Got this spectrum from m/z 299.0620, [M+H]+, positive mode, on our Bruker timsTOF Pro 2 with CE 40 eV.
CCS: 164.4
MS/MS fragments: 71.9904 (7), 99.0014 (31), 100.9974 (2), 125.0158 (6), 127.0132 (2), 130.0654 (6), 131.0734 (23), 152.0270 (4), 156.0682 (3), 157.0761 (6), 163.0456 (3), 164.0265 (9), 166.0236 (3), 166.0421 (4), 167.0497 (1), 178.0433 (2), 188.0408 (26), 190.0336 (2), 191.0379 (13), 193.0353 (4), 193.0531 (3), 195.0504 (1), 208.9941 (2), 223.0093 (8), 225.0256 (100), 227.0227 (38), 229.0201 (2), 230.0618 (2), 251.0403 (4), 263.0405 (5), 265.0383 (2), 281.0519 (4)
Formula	C13H15ClN2O2S
Groups	alcohol; thioether; benzene ring; imidazole; aryl chloride
Smiles	Cc1c(Cl)cccc1-n1ccnc1SCC(O)CO
